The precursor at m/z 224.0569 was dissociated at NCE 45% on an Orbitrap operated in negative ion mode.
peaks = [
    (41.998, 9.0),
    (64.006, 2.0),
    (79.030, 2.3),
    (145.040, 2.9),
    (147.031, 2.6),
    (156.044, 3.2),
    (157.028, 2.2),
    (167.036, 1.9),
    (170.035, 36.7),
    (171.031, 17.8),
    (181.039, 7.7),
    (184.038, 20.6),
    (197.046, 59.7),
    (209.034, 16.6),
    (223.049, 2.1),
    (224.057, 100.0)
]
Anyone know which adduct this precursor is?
[M-H]-
Neutral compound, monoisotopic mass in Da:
225.0651
Calculated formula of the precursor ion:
C11H6N5O-
Propose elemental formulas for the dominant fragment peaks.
209.034 C10H3N5O-; 197.046 C10H5N4O-; 184.038 C9H4N4O-; 181.039 C9H3N5-; 170.035 C9H4N3O-; 156.044 C8H4N4-; 41.998 CNO-
Write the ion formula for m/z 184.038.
C9H4N4O-
In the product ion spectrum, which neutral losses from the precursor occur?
CH3 (a methyl radical) to 209.034, CHN (hydrogen cyanide) to 197.046
Which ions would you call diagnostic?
41.998 = cyanate
Assigned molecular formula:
C11H7N5O
What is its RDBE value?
11
Compound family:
Pyrazolylpyridines
Which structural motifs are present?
nitrile, pyridine, pyrazole, pyrimidine
What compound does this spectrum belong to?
KDM4D-IN-1
In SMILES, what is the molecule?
O=c1[nH]c2c(C#N)c(C)nn2c2ncccc12
